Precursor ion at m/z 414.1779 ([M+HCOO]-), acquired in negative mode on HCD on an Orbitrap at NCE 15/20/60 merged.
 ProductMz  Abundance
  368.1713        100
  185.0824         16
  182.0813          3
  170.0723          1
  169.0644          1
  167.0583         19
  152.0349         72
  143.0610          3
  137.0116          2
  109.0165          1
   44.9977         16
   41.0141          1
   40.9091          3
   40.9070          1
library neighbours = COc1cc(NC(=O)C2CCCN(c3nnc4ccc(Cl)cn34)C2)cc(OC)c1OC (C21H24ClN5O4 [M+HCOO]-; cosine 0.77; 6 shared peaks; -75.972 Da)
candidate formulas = C19H23N5O3 (-1.1 ppm), C14H24ClN9O (+1.3 ppm), C11H25ClFN9O2 (-1.8 ppm), C14H23F4N5O2 (+2.5 ppm); 26 CHNOPSFCl formulas within 5 ppm
formula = C19H23N5O3
rdbe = 11
class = Organoheterocyclic compounds > Diazanaphthalenes > Benzodiazines
smiles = COc1cc(NCc2ccc3nc(N)nc(N)c3c2C)cc(OC)c1OC
name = trimetrexate
